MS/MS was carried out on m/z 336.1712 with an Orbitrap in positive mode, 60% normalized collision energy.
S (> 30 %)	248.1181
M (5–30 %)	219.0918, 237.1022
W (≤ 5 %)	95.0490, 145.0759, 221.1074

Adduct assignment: [M+H]+
What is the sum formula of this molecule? C20H21N3O2
Deduced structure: c1c(C)ccc2nc(NCC(=O)OC(C)C)nc(-c3ccccc3)c12
